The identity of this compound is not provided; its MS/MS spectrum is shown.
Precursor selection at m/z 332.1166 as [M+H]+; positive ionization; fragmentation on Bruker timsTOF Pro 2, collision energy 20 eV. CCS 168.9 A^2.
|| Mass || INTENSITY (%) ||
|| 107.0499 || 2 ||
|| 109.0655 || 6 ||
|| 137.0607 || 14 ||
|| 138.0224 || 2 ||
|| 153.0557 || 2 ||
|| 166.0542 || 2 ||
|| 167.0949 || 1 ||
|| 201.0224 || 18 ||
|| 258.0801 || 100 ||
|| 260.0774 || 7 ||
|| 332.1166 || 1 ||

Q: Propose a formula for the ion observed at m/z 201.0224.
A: C8H9O4S+
Q: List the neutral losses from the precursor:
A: C3H6O2 (C3H6O2 (methyl acetate or propionic acid)) to 258.0801
Q: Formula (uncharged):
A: C14H21NO6S
Q: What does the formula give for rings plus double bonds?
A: 5
Q: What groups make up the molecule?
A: ester, methoxy, sulfonamide, benzene ring
Q: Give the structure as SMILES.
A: O(C)c1ccc(OC)c(S(=O)(=O)N(C)C(C)C(=O)OCC)c1
